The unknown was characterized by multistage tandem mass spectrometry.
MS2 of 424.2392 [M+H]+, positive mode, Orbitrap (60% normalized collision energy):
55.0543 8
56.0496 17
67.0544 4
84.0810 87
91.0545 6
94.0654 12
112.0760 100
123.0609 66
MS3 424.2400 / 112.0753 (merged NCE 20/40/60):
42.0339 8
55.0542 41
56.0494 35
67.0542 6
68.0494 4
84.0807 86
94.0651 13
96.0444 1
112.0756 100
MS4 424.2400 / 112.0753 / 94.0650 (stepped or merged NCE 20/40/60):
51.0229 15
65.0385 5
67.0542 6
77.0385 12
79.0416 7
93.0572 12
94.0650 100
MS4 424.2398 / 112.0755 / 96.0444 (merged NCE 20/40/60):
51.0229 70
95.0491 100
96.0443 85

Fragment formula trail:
C25H31FN3O2+, minus C19H21FN2O gives C6H10NO+, minus H2O gives C6H8N+
C25H31FN3O2+, minus C19H21FN2O gives C6H10NO+, minus CH4 gives C5H6NO+
formula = C25H30FN3O2
smiles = Cc1ccc(CNC(=O)C2CCN(C(=O)NC3CC(c4ccccc4)C3)CC2)cc1F
